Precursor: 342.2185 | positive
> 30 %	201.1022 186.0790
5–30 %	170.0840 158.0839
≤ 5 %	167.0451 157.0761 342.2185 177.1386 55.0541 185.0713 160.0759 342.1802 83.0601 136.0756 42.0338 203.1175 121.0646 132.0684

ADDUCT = [M+H]+
NEUTRAL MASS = 341.2103
CANDIDATE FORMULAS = C13H27N9S (+0.6 ppm), C17H28FN3O3 (-0.7 ppm), C20H27N3O2 (+2.6 ppm), C19H32ClNO2 (-2.7 ppm), C14H29F2N3O4 (-4.1 ppm); 15 CHNOPSFCl formulas within 5 ppm
FORMULA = C20H27N3O2
GROUPS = amide, methoxy, benzene ring, imidazole
SMILES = COc1ccc(C(NC(=O)C2CCCCCC2)c2nccn2C)cc1
INSTRUMENT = Orbitrap ID-X
COLLISION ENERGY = stepped or merged NCE 20/30/60
